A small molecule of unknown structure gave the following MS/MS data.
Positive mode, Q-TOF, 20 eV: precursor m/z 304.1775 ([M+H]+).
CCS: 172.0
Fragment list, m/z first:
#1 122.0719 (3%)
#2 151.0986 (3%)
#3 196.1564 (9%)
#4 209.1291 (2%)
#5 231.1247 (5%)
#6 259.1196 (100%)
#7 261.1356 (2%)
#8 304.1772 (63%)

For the [M+H]+ case the neutral comes to 304.1775 - 1.0073 = 303.1702 Da.
Accurate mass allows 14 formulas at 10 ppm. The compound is C15H21N5O2 (+2.3 ppm, 8 rings plus double bonds).
Fragment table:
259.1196 C13H15N4O2+, loss of dimethylamine or ethylamine (C2H7N)
231.1247 C12H15N4O+, loss of C3H7NO
196.1564 C9H18N5+, loss of C6H4O2
151.0986 C7H11N4+, loss of C8H11NO2
The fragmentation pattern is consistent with n1nc2n(c1C)CC(CN(C)C)N(C(=O)Cc1ccoc1)C2, formula C15H21N5O2.
